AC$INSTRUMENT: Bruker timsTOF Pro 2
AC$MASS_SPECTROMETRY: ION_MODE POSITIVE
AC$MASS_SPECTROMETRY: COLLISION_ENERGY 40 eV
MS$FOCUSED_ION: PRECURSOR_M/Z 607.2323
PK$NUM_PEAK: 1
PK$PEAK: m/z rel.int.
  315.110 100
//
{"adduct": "[2M+Na]+", "neutral_mass": "292.1212", "formula": "C18H16N2O2"}
